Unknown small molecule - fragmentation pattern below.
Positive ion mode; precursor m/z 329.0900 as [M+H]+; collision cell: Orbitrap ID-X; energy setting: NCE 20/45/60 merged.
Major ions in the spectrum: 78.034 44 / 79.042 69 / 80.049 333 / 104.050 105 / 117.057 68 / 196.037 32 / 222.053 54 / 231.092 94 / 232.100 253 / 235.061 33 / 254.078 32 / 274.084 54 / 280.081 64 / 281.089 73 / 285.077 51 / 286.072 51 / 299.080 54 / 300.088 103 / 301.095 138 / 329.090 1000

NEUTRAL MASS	328.0823
FRAGMENTS	301.095 C17H12F3N2+, 300.088 C17H11F3N2+, 232.100 C16H12N2+, 231.092 C16H11N2+, 222.053 C12H7F3N+, 104.050 C7H6N+, 80.049 C5H6N+, 79.042 C5H5N+
FORMULA	C18H11F3N2O
SMILES	O=C(C=Cc1ccc2ccc(C(F)(F)F)cc2n1)c1ccncc1
